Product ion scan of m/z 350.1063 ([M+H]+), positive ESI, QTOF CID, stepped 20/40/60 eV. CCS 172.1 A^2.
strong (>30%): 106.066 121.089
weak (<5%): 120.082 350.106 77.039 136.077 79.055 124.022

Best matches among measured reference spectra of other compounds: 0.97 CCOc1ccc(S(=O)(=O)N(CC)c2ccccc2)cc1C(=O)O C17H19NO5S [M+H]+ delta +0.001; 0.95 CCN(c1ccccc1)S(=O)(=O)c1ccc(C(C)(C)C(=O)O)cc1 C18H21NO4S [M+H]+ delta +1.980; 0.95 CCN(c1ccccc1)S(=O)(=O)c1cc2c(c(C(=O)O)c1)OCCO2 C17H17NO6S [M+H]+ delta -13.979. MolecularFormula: C17H19NO5S. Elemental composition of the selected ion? C17H20NO5S+. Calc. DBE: 9. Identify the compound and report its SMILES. CCN(c1ccccc1)S(=O)(=O)c1cc(CC(=O)O)ccc1OC.
